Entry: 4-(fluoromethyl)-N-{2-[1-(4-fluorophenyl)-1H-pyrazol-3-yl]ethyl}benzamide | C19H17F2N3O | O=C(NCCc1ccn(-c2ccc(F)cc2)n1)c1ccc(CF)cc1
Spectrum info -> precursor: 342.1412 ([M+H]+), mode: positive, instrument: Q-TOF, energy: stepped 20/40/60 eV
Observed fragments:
83.029 0.12
109.045 0.75 = C7H6F+
137.040 1.00 = C8H6FO+
189.083 0.46
324.131 0.02 = C19H16F2N3+
342.142 0.51 = C19H18F2N3O+
CCS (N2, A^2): 181.9
